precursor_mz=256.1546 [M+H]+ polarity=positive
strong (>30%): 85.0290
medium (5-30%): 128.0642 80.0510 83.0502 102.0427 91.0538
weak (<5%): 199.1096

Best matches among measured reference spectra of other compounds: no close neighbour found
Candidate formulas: C13H21NO4 (+1.0 ppm), C11H23F2NOS (+1.9 ppm), C11H18FN5O (-8.7 ppm); 8 CHNOPSFCl formulas within 10 ppm
What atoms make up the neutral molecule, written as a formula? C13H21NO4
Precursor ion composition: C13H22NO4+
Fragment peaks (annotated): 85.0290 C4H5O2+, 83.0502 C5H7O+, 80.0510 C5H6N+
What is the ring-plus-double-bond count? 4
Enter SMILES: CCOC1CC1C(=O)N(CC(C)C(=O)O)C1CC1
Identity: 3-[N-cyclopropyl-1-(2-ethoxycyclopropyl)formamido]-2-methylpropanoic acid
MS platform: Bruker timsTOF Pro 2
Which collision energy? 60 eV
CCS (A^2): 224.8
